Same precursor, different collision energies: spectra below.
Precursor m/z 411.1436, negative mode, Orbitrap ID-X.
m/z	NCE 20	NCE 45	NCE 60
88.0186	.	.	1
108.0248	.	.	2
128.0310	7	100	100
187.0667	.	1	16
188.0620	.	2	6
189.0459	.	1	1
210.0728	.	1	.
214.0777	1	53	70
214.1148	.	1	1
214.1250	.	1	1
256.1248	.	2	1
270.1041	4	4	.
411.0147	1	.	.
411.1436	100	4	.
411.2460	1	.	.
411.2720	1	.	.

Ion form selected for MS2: [M-H]-. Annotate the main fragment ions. 214.0777 C12H9FN3-. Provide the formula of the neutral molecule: C22H19F3N4O. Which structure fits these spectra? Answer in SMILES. O=C(Nc1cc(F)cc(F)c1)C1CCCN(c2ccnc(-c3ccc(F)cc3)n2)C1.
